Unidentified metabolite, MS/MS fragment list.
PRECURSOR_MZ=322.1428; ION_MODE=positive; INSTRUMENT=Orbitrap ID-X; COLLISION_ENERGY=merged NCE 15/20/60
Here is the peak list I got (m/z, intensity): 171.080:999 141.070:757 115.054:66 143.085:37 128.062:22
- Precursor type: [M+H]+
- Provide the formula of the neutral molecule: C20H19NO3
- Output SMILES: c1ccc2c(CNCc3ccc4c(c3)OCO4)c(OC)ccc2c1
